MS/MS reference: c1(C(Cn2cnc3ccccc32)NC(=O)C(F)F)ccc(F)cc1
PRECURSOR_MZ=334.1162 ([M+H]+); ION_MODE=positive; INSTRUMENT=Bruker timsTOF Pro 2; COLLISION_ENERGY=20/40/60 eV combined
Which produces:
big peaks (above 30% of base peak) | 119.061 [C7H7N2+], 121.045 [C8H6F+], 334.116 [C17H15F3N3O+]
mid-size peaks (5-30%) | 91.055 [C7H7+], 101.039 [C8H5+], 118.066 [C8H8N+], 136.056 [C8H7FN+], 137.064 [C8H8FN+], 138.072 [C8H9FN+], 198.053 [C10H7F3N+], 216.063 [C10H9F3NO+]
small peaks (below 5%) | 75.023 [C6H3+], 92.051, 109.045 [C7H6F+], 117.057 [C8H7N+], 131.061 [C8H7N2+], 148.056 [C9H7FN+], 151.036, 171.042, 178.046 [C10H6F2N+]
